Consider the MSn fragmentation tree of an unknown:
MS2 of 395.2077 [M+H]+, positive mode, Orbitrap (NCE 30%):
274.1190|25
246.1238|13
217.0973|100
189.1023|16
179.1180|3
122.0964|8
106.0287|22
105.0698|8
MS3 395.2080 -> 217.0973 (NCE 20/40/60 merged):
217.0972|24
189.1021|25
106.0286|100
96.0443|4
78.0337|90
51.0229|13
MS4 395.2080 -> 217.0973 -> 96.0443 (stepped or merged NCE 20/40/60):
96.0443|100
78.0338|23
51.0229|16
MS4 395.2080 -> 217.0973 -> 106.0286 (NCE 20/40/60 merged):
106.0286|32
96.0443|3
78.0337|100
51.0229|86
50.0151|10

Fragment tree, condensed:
C22H27N4O3+ -(C10H14N2O)-> C12H13N2O2+ -(C7H7NO)-> C5H6NO+
C22H27N4O3+ -(C10H14N2O)-> C12H13N2O2+ -(C6H9NO)-> C6H4NO+
- Identify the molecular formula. C22H26N4O3
- Any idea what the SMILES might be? O=C(CNC(=O)C1CCCN(C(=O)c2ccncc2)C1)NCCc1ccccc1
